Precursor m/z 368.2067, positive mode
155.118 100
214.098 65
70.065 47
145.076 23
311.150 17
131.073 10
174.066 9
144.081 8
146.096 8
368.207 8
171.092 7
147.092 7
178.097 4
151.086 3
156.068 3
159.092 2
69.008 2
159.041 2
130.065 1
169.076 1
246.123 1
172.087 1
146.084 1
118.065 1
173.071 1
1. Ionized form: [M+H]+
2. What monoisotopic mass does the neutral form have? 367.2008
3. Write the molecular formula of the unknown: C20H25N5O2
4. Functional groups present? amide, urea, benzene ring, pyrrolidine, pyrazole
5. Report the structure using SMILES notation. O=C(NC1CC1)C1CCCN1C(=O)Nc1cc(C)n(-c2ccc(C)cc2)n1
6. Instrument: Orbitrap ID-X
7. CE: stepped or merged NCE 15/20/60
